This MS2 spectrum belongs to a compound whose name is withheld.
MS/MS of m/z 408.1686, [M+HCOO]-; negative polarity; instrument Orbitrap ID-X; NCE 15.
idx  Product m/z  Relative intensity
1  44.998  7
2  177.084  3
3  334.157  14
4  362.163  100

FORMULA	C17H22FN5O3
GROUPS	alcohol; urea; benzene ring; morpholine; aryl fluoride
SMILES	OCC1CN(C(=O)Nc2nnn(Cc3cccc(F)c3)c2C)CC(C)O1
